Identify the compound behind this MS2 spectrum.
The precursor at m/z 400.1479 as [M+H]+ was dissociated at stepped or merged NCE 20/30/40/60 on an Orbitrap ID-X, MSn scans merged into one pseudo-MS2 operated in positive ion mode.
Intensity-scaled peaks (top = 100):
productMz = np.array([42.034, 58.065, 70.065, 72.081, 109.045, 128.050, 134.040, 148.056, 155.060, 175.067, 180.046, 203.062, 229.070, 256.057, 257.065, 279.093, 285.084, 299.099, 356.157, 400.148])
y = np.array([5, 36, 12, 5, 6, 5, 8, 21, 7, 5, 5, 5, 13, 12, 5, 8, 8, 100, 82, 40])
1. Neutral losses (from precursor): CO2 (carbon dioxide) to 356.157
2. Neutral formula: C21H19F2N3O3
3. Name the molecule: Difloxacin
4. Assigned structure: c12cc(F)c(N3CCN(C)CC3)cc1n(-c1ccc(F)cc1)cc(C(=O)O)c2=O
